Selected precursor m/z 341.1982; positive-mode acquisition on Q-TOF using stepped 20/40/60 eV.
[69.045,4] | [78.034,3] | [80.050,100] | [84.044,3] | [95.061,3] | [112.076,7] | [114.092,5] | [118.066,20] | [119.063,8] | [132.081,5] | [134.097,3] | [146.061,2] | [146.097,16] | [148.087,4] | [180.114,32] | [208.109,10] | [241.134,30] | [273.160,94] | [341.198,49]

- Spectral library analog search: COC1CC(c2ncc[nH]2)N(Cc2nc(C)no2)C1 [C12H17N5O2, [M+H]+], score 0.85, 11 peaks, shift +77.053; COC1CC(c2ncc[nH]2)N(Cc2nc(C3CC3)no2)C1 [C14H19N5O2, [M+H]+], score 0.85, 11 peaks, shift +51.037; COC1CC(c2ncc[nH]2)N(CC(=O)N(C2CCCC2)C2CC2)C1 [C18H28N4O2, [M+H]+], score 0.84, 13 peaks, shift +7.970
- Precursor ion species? [M+H]+
- Monoisotopic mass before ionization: 340.1899
- Neutral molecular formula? C19H24N4O2
- Canonical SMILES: C(=O)(CN1CC(OC)CC1c1ncc[nH]1)N1CCCc2ccccc21
